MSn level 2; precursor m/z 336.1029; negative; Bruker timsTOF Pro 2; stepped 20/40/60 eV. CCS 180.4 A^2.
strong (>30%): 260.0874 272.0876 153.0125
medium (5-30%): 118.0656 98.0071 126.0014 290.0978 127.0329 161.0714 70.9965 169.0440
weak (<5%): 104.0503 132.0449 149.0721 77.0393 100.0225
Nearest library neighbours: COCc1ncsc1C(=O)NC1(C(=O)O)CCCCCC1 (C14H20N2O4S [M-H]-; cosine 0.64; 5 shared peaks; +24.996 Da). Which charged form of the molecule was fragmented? [M+HCOO]-. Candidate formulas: C10H20ClF2NO4 (-0.7 ppm), C12H11F2N7 (+1.0 ppm), C14H17N3O2S (+1.9 ppm), C7H20ClFN5O2P (+6.8 ppm), C7H17F3N5O2P (-8.6 ppm); 35 CHNOPSFCl formulas within 10 ppm. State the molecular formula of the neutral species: C14H17N3O2S. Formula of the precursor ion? C15H18N3O4S-. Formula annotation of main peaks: 272.0876 C14H14N3OS-, 260.0874 C13H14N3OS-, 153.0125 C6H5N2OS-, 118.0656 C8H8N-, 98.0071 C4H4NS-. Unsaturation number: 8. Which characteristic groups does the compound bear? alcohol, urea, benzene ring, thiazole. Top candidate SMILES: Cc1ncsc1CNC(=O)NC(CO)c1ccccc1.
